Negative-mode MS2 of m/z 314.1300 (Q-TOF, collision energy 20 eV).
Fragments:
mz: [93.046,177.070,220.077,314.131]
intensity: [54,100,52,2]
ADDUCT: [M-H]-
CANDIDATE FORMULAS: C12H18F5N3O (+0.9 ppm), C10H15F2N9O (+1.6 ppm), C12H21N5O3S (+2.4 ppm), C19H22ClNO (-5.4 ppm); 34 CHNOPSFCl formulas within 10 ppm
FORMULA: C12H21N5O3S
FRAGMENTS: 220.077 C7H14N3O3S-; 177.070 C6H13N2O2S-; 93.046 C5H5N2-
RDBE: 5
GROUPS: sulfonamide, urea, pyrazole
SMILES: CC(NC(=O)N1CCCN(S(C)(=O)=O)CC1)c1cn[nH]c1
NAME: 4-methanesulfonyl-N-[1-(1H-pyrazol-4-yl)ethyl]-1,4-diazepane-1-carboxamide
